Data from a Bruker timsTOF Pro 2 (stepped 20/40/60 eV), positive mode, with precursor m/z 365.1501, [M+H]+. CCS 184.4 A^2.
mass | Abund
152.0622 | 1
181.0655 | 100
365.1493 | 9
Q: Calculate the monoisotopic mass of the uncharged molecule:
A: 364.1423
Q: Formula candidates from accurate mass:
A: C21H20N2O4 (+1.4 ppm), C19H17FN6O (-5.4 ppm), C14H25FN4O2S2 (+6.9 ppm), C19H19F3N2O2 (+8.1 ppm); 99 CHNOPSFCl formulas within 10 ppm
Q: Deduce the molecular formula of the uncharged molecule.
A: C21H20N2O4
Q: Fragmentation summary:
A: 181.0655 C13H9O+
Q: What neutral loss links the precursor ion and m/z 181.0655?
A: C8H12N2O3
Q: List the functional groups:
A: amide; lactam; alcohol; benzene ring
Q: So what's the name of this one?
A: 8-hydroxy-2-(9H-xanthene-9-carbonyl)-2,6-diazaspiro[3.5]nonan-5-one
Q: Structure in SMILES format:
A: O=C(C1c2ccccc2Oc2ccccc21)N1CC2(CC(O)CNC2=O)C1
